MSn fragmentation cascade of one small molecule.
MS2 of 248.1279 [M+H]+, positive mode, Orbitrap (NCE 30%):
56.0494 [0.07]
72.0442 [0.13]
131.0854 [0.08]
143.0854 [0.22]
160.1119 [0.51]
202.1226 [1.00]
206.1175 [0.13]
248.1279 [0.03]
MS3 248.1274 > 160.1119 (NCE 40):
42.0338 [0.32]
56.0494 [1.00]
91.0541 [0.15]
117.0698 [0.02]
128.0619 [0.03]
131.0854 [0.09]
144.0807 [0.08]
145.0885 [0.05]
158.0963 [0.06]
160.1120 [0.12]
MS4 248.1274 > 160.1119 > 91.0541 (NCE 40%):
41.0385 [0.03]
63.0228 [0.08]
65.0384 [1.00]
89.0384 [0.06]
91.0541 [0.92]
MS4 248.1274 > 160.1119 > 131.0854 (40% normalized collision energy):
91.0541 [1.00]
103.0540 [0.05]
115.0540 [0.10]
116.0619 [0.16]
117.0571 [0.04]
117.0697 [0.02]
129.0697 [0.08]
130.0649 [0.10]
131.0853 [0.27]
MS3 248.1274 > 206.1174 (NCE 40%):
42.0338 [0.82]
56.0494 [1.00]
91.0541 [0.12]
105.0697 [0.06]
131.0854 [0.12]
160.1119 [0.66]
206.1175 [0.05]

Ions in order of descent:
C14H18NO3+ -(C3H4O3)-> C11H14N+ -(C4H7N)-> C7H7+
C14H18NO3+ -(C3H4O3)-> C11H14N+ -(CH3N)-> C10H11+
C14H18NO3+ -(C2H2O)-> C12H16NO2+
Question: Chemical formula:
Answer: C14H17NO3
Question: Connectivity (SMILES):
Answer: CC(=O)N1CCC(C(=O)O)(c2ccccc2)CC1
